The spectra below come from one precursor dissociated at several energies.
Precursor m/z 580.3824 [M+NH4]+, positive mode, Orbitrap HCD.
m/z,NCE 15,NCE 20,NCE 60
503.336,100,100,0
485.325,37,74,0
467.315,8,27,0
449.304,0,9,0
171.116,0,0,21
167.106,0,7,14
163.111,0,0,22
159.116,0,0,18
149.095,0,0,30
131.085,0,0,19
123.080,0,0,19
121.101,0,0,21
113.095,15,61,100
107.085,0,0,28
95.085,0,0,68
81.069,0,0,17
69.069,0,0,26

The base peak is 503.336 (C30H47O6+) when the collision energy is low and 113.095 (C7H13O+) when it is high.
fragments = 503.336 C30H47O6+, 485.325 C30H45O5+, 467.315 C30H43O4+, 171.116 C13H15+, 167.106 C10H15O2+, 163.111 C11H15O+, 159.116 C12H15+, 149.095 C10H13O+
formula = C32H50O8
np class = Terpenoids > Triterpenoids > Cucurbitane triterpenoids
smiles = O=C(C)OC(C)(C)CCC(=O)C(C)(O)C1C(O)CC2(C)C3CC=C4C(CC(O)C(O)C4(C)C)C3(C)C(=O)CC12C
name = Cucurbitacin IIa
main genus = Hemsleya
